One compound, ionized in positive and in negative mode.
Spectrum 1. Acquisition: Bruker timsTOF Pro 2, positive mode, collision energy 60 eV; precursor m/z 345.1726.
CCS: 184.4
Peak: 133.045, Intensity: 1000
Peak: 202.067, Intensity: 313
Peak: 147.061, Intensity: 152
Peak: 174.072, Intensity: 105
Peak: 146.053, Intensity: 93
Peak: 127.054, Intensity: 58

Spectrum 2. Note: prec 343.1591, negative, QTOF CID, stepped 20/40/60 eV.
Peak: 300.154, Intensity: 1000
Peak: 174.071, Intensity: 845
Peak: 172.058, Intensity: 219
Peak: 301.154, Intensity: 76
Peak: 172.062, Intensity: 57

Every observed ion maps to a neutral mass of 344.1653 from 345.1726 as [M+H]+, 344.1664 from 343.1591 as [M-H]-.
Formula	C18H21FN4O2
Fragments	from the [M-H]- precursor, 300.154 C17H19FN3O-; 174.071 C11H9FN-; 172.058 C11H7FN-
Smiles	Cn1c(C(=O)NC2CCN(C(N)=O)CC2)ccc1-c1ccc(F)cc1
